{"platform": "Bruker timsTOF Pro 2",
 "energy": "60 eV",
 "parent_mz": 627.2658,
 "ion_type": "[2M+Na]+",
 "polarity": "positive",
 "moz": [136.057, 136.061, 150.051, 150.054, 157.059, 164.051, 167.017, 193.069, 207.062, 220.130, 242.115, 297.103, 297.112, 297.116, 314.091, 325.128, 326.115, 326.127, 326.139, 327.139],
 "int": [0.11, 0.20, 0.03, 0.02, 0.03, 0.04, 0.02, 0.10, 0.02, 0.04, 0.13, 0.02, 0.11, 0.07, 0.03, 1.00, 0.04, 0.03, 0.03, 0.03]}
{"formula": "C15H18N4O3", "smiles": "COCCn1cc(C(=O)NC2CCc3c(O)cccc32)nn1"}
